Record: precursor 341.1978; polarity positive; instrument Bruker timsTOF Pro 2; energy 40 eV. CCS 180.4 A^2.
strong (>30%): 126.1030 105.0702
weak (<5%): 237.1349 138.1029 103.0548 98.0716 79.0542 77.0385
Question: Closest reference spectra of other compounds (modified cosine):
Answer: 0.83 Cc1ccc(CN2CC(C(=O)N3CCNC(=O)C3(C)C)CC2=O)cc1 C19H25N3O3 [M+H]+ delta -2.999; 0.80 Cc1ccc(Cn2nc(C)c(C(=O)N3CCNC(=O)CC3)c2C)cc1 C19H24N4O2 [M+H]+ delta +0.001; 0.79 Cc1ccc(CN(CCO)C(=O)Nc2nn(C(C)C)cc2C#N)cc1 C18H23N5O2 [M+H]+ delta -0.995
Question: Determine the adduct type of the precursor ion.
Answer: [M+H]+
Question: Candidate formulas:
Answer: C16H25FN4O3 (-1.6 ppm), C19H24N4O2 (+1.8 ppm), C9H25FN10OS (-3.6 ppm); 37 CHNOPSFCl formulas within 10 ppm
Question: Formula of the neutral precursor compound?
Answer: C19H24N4O2
Question: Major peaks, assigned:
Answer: 126.1030 C6H12N3+, 105.0702 C8H9+, 103.0548 C8H7+, 79.0542 C6H7+, 77.0385 C6H5+
Question: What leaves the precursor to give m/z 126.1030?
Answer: C13H13NO2
Question: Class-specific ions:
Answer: 77.0385 = phenyl
Question: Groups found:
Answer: amide, lactam, benzene ring, pyrazole
Question: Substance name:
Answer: N-(3-ethyl-1-methyl-1H-pyrazol-5-yl)-1-[(4-methylphenyl)methyl]-5-oxopyrrolidine-2-carboxamide
Question: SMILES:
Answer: C1CC(C(=O)Nc2cc(CC)nn2C)N(Cc2ccc(C)cc2)C1=O
